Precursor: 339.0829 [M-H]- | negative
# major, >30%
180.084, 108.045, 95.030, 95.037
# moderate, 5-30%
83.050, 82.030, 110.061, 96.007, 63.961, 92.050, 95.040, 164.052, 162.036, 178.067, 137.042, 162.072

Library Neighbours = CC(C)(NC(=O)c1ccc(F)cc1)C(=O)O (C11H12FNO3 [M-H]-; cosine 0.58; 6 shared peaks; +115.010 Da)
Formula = C15H17FN2O4S
Precursor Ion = C15H16FN2O4S-
Fragments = 180.084 C10H11FNO-, 178.067 C10H9FNO-, 164.052 C9H7FNO-, 162.072 C10H9FN-, 162.036 C9H5FNO-, 95.030 C6H4F-, 82.030 C4H4NO-, 63.961 O2S-
Smiles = c1cc(C(C)NC(=O)CS(=O)(=O)Cc2cc(C)on2)ccc1F
Instrument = Bruker timsTOF Pro 2
Collision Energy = 40 eV
Ccs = 175.4
